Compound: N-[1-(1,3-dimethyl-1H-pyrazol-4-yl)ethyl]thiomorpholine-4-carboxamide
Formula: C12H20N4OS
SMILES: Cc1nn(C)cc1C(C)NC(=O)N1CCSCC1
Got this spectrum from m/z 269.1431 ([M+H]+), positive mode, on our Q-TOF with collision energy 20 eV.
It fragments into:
M/Z, I(rel) (%), assignment
97.076, 31, C5H9N2+
104.053, 5, C4H10NS+
123.092, 100, C7H11N2+
130.033, 17, C5H8NOS+
166.098, 40, C8H12N3O+
173.075, 9, C7H13N2OS+
269.143, 29, C12H21N4OS+
